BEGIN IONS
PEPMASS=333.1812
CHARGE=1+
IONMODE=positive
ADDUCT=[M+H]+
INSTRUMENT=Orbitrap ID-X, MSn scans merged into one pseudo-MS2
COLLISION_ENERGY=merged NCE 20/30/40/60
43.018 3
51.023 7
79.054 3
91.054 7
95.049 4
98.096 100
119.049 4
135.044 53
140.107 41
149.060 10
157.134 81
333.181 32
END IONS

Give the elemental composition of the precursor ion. C18H25N2O4+
Can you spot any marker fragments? 91.054 = benzyl/tropylium
Write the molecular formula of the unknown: C18H24N2O4
Ring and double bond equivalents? 8
Structure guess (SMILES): CC(=O)N1CCC(CNC(=O)CCc2cccc3c2OCO3)CC1
